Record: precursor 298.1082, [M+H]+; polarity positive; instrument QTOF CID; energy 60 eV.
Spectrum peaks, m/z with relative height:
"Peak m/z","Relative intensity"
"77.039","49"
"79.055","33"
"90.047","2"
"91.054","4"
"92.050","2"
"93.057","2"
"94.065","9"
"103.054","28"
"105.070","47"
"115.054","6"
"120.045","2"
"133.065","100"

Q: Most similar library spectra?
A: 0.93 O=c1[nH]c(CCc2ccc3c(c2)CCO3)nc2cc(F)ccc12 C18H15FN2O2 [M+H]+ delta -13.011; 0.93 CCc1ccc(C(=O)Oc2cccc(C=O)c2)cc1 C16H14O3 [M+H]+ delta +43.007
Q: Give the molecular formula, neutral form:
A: C17H15NO4
Q: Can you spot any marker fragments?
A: 91.054 = benzyl/tropylium, 77.039 = phenyl
Q: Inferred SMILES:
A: O=C(Cc1ccc2c(c1)CCO2)Nc1ccc(C(=O)O)cc1
